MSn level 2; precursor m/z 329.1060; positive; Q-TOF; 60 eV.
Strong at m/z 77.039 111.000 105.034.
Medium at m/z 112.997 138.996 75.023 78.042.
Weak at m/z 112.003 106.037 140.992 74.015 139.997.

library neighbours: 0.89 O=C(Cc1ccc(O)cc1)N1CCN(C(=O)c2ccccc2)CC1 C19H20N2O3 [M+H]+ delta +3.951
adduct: [M+H]+
neutral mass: 328.0979
candidate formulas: C14H18FN2O4P (-0.3 ppm), C12H21FO7S (-1.5 ppm), C16H16N4O2S (-2.1 ppm), C18H17ClN2O2 (+2.6 ppm), C15H21ClN2O2S (-7.6 ppm); 71 CHNOPSFCl formulas within 10 ppm
formula: C18H17ClN2O2
fragments: 138.996 C7H4ClO+, 111.000 C6H4Cl+, 105.034 C7H5O+, 77.039 C6H5+, 75.023 C6H3+
rdbe: 11
smiles: c1ccc(C(=O)N2CCN(C(=O)c3cccc(Cl)c3)CC2)cc1
